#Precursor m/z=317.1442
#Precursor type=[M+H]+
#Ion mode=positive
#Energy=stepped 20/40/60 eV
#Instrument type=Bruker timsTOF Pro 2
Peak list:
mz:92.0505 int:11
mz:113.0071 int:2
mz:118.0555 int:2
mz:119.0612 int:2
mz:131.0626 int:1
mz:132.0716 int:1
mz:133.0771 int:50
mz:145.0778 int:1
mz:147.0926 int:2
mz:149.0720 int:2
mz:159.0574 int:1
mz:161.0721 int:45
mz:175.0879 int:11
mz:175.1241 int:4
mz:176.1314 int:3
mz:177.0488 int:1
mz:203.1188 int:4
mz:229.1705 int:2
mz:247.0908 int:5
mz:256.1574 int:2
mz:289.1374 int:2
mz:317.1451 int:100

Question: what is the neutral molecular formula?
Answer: C16H20N4OS
Question: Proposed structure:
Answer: CCc1nnsc1C(=O)N1c2ccccc2N(C)CCC1C
